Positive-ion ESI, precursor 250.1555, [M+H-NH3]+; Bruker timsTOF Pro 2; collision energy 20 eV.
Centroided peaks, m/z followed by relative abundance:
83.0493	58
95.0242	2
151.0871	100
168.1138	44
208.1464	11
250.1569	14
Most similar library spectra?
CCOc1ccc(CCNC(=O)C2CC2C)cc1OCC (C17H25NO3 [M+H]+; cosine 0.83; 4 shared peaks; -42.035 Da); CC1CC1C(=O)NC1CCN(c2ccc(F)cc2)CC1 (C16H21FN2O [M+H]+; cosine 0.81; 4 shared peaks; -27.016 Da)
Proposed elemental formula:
C13H22N4O2
What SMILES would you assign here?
N(C(=O)c1cnn(CC(C)C)c1)C(C)(C)CC(N)=O
